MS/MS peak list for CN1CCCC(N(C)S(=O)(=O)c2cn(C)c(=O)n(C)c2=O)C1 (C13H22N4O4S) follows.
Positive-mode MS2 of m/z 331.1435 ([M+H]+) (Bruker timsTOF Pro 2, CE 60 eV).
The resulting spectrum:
- dominant [> 30 %]: 98.097 [C6H12N+]
- intermediate [5–30 %]: 70.066 [C4H8N+], 83.061 [C4H7N2+], 84.081 [C5H10N+], 96.082 [C6H10N+]
- minor [≤ 5 %]: 80.050 [C5H6N+], 81.059 [C5H7N+], 82.065 [C5H8N+], 83.074 [C5H9N+], 84.069 [C4H8N2+], 99.093 [C5H11N2+]
CCS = 176.3
